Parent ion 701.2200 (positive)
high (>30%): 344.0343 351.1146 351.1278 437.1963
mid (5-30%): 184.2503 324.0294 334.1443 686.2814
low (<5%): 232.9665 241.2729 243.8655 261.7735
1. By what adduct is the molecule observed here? [2M+H]+
2. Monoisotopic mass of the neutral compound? 350.1049
3. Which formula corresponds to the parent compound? C15H18N4O4S
4. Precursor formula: C30H37N8O8S2+
5. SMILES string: n12cnnc1CN(S(=O)(=O)c1cc(C(=O)OCC)ccc1C)CC2
6. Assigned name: ethyl 4-methyl-3-{5H,6H,7H,8H-[1,2,4]triazolo[4,3-a]pyrazine-7-sulfonyl}benzoate
7. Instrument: Bruker timsTOF Pro 2
8. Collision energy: stepped 20/40/60 eV
9. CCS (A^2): 237.6
